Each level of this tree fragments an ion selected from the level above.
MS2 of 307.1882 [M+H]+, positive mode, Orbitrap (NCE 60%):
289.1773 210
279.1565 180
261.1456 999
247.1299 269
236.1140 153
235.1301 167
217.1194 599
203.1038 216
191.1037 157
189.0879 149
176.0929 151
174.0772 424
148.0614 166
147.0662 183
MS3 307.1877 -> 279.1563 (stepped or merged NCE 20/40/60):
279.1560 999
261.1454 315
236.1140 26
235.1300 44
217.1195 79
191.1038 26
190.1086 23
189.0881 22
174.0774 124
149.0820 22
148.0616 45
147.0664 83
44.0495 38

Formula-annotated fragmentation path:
C14H23N6O2+ -(C2H4)-> C12H19N6O2+
Question: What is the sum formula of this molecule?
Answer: C14H22N6O2
Question: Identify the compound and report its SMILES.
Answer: CCN(CCO)c1nc(N2CCOCC2)c2cnn(C)c2n1
